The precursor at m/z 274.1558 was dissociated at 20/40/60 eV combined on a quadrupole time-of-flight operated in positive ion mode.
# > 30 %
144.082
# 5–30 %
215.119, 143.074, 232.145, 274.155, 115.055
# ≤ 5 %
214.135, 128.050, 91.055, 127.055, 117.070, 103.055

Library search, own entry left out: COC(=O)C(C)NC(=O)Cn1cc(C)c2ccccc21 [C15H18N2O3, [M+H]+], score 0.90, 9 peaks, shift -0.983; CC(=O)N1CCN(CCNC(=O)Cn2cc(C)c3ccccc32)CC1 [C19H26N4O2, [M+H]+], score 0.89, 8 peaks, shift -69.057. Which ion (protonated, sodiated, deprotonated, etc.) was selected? [M+H]+. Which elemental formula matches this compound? C15H19N3O2. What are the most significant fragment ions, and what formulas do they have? 232.145 C13H18N3O+; 215.119 C13H15N2O+; 214.135 C13H16N3+; 144.082 C10H10N+; 143.074 C10H9N+; 128.050 C9H6N+; 115.055 C9H7+. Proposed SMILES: CC(=O)NCCNC(=O)Cn1cc(C)c2ccccc21.
